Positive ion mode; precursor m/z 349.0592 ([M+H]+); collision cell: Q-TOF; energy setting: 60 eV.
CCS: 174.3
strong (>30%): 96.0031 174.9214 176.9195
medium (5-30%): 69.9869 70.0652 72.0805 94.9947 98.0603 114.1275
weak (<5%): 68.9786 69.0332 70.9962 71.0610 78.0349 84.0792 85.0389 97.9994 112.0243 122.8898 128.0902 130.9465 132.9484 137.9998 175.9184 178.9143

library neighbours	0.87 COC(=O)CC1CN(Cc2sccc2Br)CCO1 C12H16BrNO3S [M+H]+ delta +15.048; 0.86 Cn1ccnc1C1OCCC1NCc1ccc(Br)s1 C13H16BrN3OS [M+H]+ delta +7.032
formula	C13H21BrN2O2S
groups	alcohol; urea; thiophene; aryl bromide
smiles	CC(C)N(CC(C)(C)O)C(=O)NCc1ccc(Br)s1
name	1-[(5-bromothiophen-2-yl)methyl]-3-(2-hydroxy-2-methylpropyl)-3-(propan-2-yl)urea
